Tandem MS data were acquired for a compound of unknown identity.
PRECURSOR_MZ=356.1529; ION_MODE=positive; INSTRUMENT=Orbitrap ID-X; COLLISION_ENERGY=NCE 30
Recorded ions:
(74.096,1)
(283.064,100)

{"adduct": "[M+H]+", "fragments": "283.064 C16H12ClN2O+", "neutral_losses": "C4H11N (diethylamine) to 283.064", "formula": "C20H22ClN3O", "rdbe": "11", "class": "Organoheterocyclic compounds > Quinolines and derivatives > Aminoquinolines and derivatives", "smiles": "CCN(CC)Cc1cc(Nc2ccnc3cc(Cl)ccc23)ccc1O", "name": "amodiaquine"}
